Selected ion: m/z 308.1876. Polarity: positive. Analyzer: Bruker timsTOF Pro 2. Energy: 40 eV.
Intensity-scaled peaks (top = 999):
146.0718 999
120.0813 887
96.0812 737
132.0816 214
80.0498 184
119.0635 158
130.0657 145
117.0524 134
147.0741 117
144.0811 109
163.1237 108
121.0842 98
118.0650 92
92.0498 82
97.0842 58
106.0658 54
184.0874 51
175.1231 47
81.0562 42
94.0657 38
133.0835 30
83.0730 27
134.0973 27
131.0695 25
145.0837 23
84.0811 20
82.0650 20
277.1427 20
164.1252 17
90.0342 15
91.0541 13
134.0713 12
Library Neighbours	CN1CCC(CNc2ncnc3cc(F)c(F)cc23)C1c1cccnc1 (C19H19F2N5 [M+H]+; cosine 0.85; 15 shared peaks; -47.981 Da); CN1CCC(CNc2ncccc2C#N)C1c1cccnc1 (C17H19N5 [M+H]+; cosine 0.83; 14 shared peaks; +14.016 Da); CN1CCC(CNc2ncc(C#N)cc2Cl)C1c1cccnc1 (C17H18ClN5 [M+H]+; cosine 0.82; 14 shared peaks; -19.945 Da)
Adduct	[M+H]+
Candidate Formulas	C18H21N5 (+2.0 ppm), C14H29NO4S (-4.6 ppm), C12H26ClN5O2 (+9.2 ppm), C11H26N5O3P (+9.8 ppm); 17 CHNOPSFCl formulas within 10 ppm
Formula	C18H21N5
Rdbe	11
Smiles	N#Cc1ccc(C)nc1NCC1CCN(C)C1c1cccnc1
Name	6-methyl-2-({[(2R,3S)-1-methyl-2-(pyridin-3-yl)pyrrolidin-3-yl]methyl}amino)pyridine-3-carbonitrile
